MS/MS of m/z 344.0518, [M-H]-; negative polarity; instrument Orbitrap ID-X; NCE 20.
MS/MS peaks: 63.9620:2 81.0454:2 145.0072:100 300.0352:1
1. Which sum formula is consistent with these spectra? C13H13F2N3O4S
2. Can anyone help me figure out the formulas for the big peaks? 145.0072 C4H5N2O2S-
3. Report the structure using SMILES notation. CN(C(C(=O)O)c1c(F)cccc1F)S(=O)(=O)c1cn(C)cn1
